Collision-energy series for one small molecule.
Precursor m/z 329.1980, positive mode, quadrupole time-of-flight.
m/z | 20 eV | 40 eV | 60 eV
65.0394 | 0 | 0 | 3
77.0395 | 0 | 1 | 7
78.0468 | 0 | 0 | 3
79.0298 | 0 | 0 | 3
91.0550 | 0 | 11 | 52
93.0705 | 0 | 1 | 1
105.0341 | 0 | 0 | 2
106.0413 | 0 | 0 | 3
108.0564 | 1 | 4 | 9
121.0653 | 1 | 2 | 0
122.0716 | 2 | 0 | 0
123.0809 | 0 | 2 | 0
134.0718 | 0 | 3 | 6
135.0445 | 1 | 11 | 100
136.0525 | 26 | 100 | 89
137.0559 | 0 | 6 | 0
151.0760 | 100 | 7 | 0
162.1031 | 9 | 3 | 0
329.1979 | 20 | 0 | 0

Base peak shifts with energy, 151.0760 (C9H11O2+) first, then 135.0445 (C8H7O2+) at the top of the ramp.
Ion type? [M+H]+. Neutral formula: C18H24N4O2. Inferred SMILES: N(Cc1cccc(OC)c1OC)C1CCN(c2ncccn2)CC1. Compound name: N-[(2,3-dimethoxyphenyl)methyl]-1-(pyrimidin-2-yl)piperidin-4-amine.
